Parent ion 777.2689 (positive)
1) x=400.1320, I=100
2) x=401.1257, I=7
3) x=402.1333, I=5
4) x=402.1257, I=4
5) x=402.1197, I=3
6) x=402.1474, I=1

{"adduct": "[2M+Na]+", "formula": "C18H23N3O4S", "rdbe": "9", "instrument": "Bruker timsTOF Pro 2", "collision_energy": "20/40/60 eV combined", "ccs": "285.8"}
